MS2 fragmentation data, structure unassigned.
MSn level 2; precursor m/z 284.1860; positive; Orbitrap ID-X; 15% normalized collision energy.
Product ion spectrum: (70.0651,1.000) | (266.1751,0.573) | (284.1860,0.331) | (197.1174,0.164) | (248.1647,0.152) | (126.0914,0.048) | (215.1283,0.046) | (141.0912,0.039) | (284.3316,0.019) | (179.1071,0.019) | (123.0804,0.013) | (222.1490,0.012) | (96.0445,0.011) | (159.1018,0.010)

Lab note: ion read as [M+H]+, so M = 284.1860 - 1.0073 = 283.1787 Da.
For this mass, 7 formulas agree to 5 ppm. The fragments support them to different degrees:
C8H25N7O2S -1.1 ppm, 50%
C15H25NO4 +1.3 ppm, 93%
C13H27F2NOS +2.1 ppm, 85%
C16H21N5 -3.4 ppm, 48%
C9H26N5O3P +4.9 ppm, 58%
Since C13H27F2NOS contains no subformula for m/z 141.0912, and C15H25NO4 yields C8H13O2+, the latter is preferred.
C15H25NO4 was retained as the molecular formula: +1.3 ppm, RDBE 4, best fragment agreement.
Taking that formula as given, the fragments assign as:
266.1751 C15H24NO3+, loss of water (H2O)
248.1647 C15H22NO2+, loss of two waters (H4O2)
215.1283 C11H19O4+, loss of C4H7N
197.1174 C11H17O3+, loss of C4H9NO
141.0912 C8H13O2+, loss of C7H13NO2
126.0914 C7H12NO+, loss of C8H14O3
70.0651 C4H8N+, loss of C11H18O4
Interpreted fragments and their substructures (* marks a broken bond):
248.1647 *C(C)C(*)CCCCC(=O)C(C)C(=O)N1C=CCC1
215.1283 *C(=O)C(C)C(=O)CCCCC(O)C(C)O
126.0914 *C(C)C(=O)N1C=CCC1
70.0651 *N1C=CCC1
Output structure CC(C(=O)CCCCC(O)C(C)O)C(=O)N1C=CCC1, formula C15H25NO4.
Based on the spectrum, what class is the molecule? Organic oxygen compounds > Organooxygen compounds > Carbonyl compounds
